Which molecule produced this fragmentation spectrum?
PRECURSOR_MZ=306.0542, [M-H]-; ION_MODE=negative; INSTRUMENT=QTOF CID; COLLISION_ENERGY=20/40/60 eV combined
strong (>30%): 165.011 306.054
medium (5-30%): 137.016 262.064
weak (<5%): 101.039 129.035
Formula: C15H14ClNO4
Smiles: Cc1c(C(=O)N2CCC(C(=O)O)C2)oc2ccc(Cl)cc12
